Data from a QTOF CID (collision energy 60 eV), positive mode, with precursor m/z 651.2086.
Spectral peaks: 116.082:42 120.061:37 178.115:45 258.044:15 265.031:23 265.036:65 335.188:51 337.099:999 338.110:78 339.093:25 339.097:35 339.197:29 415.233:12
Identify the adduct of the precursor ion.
[2M+Na]+
Calculate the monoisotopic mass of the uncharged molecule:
314.1089
Formula:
C17H18N2O2S
Top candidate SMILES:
O=C(NCC1Cc2ccccc21)c1cnc(C2CCCO2)s1
